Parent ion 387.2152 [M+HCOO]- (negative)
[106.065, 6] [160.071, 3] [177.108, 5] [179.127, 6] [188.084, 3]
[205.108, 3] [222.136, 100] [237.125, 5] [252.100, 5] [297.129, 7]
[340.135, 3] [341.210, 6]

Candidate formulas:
C18H26N6O (+0.5 ppm), C20H35ClS (+6.4 ppm), C20H32F2S (-6.7 ppm), C11H31N6O4P (+7.5 ppm); 26 CHNOPSFCl formulas within 10 ppm
Which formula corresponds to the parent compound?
C18H26N6O
What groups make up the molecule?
urea; pyridine; piperidine; pyrazole
Report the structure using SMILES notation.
Cc1cnccc1CCNC(=O)NC1CCCN(c2cnn(C)c2)C1
Instrument:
Bruker timsTOF Pro 2
Collision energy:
20/40/60 eV combined
CCS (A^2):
199.4
